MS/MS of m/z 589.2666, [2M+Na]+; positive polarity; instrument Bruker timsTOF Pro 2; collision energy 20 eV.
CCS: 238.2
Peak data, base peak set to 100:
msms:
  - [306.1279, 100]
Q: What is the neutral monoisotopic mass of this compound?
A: 283.1384
Q: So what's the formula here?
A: C15H19F2NO2
